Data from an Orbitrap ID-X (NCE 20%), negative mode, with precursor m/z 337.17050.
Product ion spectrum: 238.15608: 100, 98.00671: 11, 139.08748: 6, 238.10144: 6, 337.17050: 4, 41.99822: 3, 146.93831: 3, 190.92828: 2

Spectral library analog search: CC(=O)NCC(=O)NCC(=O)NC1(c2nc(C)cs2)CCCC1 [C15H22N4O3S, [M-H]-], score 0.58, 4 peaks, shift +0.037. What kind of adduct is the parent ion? [M-H]-. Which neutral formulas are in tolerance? C16H26N4O2S (+0.4 ppm), C16H23F5N2 (-1.1 ppm), C15H28ClFN2O3 (+1.6 ppm), C13H24F2N4O4 (+3.6 ppm), C9H23FN10OS (+4.9 ppm); 19 CHNOPSFCl formulas within 5 ppm. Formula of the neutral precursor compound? C16H26N4O2S. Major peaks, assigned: 238.15608 C12H20N3O2-, 238.10144 C11H16N3OS-, 139.08748 C7H11N2O-, 98.00671 C4H4NS-, 41.99822 CNO-. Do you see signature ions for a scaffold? 41.99822 = cyanate. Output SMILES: CC(C)(C)NC(=O)N1CCC(CNC(=O)Nc2cccs2)CC1.
